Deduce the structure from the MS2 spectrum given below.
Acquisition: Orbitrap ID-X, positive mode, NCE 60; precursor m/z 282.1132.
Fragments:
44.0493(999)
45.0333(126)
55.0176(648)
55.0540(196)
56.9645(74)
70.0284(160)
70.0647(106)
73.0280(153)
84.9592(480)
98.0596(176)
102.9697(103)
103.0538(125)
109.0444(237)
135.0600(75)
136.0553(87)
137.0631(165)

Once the [M+H]+ adduct is accounted for, M = 282.1132 - 1.0073 = 281.1059 Da.
formula_candidates=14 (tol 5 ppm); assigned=C14H16FNO4; error=-1.5 ppm; rdbe=7
Fragments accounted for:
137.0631 C8H8FN+, loss of C6H9O4
109.0444 C7H6F+, loss of C7H11NO4; fluorobenzyl
98.0596 C5H8NO+, loss of C9H9FO3
70.0284 C3H4NO+, loss of C11H13FO3
55.0540 C4H7+, loss of C10H10FNO4
55.0176 C3H3O+, loss of C11H14FNO3
44.0493 C2H6N+, loss of C12H11FO4
Match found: C14H16FNO4 / O=C(O)CCC(=O)N1CCOC(c2ccc(F)cc2)C1
